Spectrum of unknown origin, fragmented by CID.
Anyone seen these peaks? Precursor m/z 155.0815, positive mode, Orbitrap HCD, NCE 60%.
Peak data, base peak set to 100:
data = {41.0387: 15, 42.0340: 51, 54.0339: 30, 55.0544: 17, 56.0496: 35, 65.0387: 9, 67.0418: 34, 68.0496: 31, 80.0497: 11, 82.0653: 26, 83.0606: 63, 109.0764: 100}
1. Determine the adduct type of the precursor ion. [M+H]+
2. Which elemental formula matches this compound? C7H10N2O2
3. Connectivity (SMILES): n1(C(C)C(=O)O)cc(C)cn1
4. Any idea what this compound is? 2-(4-methyl-1H-pyrazol-1-yl)propanoic acid
